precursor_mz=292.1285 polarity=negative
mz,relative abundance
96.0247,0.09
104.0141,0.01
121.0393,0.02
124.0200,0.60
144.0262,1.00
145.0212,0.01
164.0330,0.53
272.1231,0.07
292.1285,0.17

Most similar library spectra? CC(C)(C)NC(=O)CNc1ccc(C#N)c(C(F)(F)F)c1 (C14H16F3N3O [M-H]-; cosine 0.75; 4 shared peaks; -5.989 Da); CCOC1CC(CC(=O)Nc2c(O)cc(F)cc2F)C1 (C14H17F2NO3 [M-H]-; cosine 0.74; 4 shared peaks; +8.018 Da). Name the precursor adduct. [M-H]-. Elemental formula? C12H18F3N3O2. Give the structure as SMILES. CC(C)=CCNC(=O)NC1CC(=O)N(CC(F)(F)F)C1. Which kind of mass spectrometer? Bruker timsTOF Pro 2. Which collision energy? 20/40/60 eV combined. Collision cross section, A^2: 169.2.
